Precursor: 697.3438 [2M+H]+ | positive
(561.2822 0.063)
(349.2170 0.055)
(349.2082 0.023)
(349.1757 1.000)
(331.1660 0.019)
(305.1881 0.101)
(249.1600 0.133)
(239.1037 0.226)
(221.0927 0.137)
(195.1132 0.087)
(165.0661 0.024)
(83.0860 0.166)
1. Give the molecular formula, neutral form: C18H24N2O5
2. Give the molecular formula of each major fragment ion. 349.1757 C18H25N2O5+, 239.1037 C11H15N2O4+, 83.0860 C6H11+
3. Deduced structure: COc1ccc(NC(=O)C(C)C(=O)O)cc1NC(=O)C1CCCCC1
4. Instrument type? Bruker timsTOF Pro 2
5. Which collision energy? stepped 20/40/60 eV
6. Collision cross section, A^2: 270.4
